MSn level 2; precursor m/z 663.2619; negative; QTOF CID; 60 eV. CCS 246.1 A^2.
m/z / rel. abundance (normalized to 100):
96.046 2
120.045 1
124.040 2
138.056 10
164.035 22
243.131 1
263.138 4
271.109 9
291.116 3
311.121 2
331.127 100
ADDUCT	[2M-H]-
FORMULA	C15H19F3N2O3
FRAGMENTS	331.127 C15H18F3N2O3-; 164.035 C8H6NO3-; 138.056 C7H8NO2-
GROUPS	amide; pyridine; trifluoromethyl
SMILES	Cc1cc(O)cc(=O)n1CC(=O)NC(C1CCCC1)C(F)(F)F
NAME	N-(1-cyclopentyl-2,2,2-trifluoroethyl)-2-(4-hydroxy-6-methyl-2-oxo-1,2-dihydropyridin-1-yl)acetamide
